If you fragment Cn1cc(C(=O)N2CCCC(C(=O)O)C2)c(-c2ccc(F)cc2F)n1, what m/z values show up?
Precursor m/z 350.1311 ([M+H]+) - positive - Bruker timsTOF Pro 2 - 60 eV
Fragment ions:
strong (>30%): 221.0527
medium (5-30%): 145.0456 152.0311 164.0441 166.0125 180.0263
weak (<5%): 125.0202
CCS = 175.6
